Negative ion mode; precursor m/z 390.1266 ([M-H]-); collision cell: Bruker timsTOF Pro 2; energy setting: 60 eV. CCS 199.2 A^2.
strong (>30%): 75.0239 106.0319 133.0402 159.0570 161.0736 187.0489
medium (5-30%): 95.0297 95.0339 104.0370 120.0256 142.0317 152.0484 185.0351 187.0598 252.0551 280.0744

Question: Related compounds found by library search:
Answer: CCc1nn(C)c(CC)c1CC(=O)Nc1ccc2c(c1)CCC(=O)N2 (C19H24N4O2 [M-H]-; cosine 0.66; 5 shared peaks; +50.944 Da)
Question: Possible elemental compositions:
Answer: C22H18FN3O3 (+1.7 ppm), C12H16F3N9O3 (+2.7 ppm), C13H25F3N3O3PS (+8.3 ppm), C19H28Cl2FNS (+9.0 ppm); 127 CHNOPSFCl formulas within 10 ppm
Question: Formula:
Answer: C22H18FN3O3
Question: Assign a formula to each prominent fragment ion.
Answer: 133.0402 C7H5N2O-, 95.0297 C6H4F-, 75.0239 C6H3-
Question: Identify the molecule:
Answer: 2-[(2-fluorophenyl)methoxy]-N-(2-oxo-1,2,3,4-tetrahydroquinolin-6-yl)pyridine-3-carboxamide
Question: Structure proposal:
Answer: O=C1CCc2cc(NC(=O)c3cccnc3OCc3ccccc3F)ccc2N1
